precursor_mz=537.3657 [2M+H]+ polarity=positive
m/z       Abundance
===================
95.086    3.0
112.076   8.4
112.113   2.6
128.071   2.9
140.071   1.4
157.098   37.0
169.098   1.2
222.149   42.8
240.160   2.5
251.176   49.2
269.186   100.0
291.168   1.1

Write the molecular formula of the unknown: C14H24N2O3
Can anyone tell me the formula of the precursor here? C28H49N4O6+
Elucidated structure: CC1(C(=O)NCC2(CO)CCCC2)CCC(=O)NC1
Instrument: Bruker timsTOF Pro 2
Energy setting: 40 eV
Collision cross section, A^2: 230.9
